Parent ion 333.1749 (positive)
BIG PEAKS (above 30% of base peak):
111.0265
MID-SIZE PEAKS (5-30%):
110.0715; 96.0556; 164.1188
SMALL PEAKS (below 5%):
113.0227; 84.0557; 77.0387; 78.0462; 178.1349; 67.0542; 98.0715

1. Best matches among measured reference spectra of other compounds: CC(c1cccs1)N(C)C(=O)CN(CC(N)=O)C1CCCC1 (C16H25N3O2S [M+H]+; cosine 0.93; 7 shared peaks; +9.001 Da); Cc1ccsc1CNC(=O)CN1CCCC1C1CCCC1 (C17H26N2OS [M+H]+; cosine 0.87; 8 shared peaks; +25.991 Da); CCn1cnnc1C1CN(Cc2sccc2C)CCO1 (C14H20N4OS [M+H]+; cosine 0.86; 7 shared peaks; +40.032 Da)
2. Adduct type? [M+H]+
3. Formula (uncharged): C17H24N4OS
4. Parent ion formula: C17H25N4OS+
5. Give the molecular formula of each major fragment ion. 111.0265 C6H7S+; 110.0715 C5H8N3+; 96.0556 C4H6N3+
6. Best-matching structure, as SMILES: Cc1ccsc1CN(C)CC(=O)Nc1ccnn1C1CCCC1
7. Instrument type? Bruker timsTOF Pro 2
8. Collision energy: 40 eV
9. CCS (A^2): 179.7
